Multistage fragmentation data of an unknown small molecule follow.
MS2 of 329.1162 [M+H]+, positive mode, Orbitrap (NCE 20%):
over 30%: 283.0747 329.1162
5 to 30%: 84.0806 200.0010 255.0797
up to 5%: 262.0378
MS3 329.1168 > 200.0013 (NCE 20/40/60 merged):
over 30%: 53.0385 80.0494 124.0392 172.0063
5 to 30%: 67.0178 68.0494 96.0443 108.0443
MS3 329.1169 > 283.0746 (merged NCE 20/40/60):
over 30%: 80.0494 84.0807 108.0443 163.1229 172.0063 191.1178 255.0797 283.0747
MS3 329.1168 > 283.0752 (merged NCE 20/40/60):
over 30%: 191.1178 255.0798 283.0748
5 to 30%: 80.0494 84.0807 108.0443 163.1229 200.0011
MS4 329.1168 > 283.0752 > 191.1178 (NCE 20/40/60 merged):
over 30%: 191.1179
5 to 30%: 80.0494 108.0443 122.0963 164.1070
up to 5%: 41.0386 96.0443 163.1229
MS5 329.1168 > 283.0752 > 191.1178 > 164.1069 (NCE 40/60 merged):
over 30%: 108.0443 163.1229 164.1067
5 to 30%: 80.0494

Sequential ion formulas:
C14H21N2O5S+ -(C7H15NO)-> C7H6NO4S+
C14H21N2O5S+ -(C2H6O)-> C12H15N2O4S+
C14H21N2O5S+ -(C2H6O)-> C12H15N2O4S+
1. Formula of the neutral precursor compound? C14H20N2O5S
2. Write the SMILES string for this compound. CCOC(=O)Cn1cc(S(=O)(=O)N2CCCCC2)ccc1=O
3. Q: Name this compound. ETHYL 2-[2-OXO-5-(PIPERIDINE-1-SULFONYL)-1,2-DIHYDROPYRIDIN-1-YL]ACETATE
